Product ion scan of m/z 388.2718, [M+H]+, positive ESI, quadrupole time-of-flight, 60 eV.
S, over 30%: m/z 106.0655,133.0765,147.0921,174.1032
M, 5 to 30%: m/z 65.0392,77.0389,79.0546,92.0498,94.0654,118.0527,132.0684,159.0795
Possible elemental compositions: C19H38N3O3P (-1.4 ppm), C13H35ClFN9O (+2.1 ppm), C21H33N5O2 (+2.8 ppm), C18H37ClF3N3 (+4.4 ppm), C18H37N5O2S (-5.9 ppm); 20 CHNOPSFCl formulas within 10 ppm. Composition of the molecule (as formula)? C21H33N5O2. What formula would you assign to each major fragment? 174.1032 C10H12N3+; 147.0921 C9H11N2+; 106.0655 C7H8N+; 94.0654 C6H8N+; 92.0498 C6H6N+; 79.0546 C6H7+; 77.0389 C6H5+; 65.0392 C5H5+. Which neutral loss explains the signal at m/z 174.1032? C11H22N2O2. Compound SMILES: C(C)(NCC1(N2CCOCC2)CC(OCC)C1)c1cnc2cc(C)nn2c1C.
